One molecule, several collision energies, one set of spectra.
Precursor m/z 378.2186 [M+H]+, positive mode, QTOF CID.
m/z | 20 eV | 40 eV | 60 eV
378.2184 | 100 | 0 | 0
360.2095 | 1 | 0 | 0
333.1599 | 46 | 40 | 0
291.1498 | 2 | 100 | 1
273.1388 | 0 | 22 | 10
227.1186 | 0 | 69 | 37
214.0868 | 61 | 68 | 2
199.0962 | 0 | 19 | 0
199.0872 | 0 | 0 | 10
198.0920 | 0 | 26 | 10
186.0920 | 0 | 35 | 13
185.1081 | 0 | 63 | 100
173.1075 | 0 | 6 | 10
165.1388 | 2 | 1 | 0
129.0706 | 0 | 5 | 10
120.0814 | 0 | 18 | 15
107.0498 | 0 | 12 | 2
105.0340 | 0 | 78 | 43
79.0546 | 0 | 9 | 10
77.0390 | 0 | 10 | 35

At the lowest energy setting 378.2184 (C23H28N3O2+) is the base peak; at the highest, 185.1081 (C12H13N2+) is.
FRAGMENTS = 333.1599 C21H21N2O2+, 291.1498 C19H19N2O+, 273.1388 C19H17N2+, 227.1186 C14H15N2O+, 214.0868 C13H12NO2+, 199.0872 C12H11N2O+, 198.0920 C13H12NO+, 186.0920 C12H12NO+
FORMULA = C23H27N3O2
NAME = N-{3-[(dimethylamino)methyl]-5-methylphenyl}-4-(5-phenyl-1,3-oxazol-2-yl)butanamide
SMILES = Cc1cc(CN(C)C)cc(NC(=O)CCCc2ncc(-c3ccccc3)o2)c1
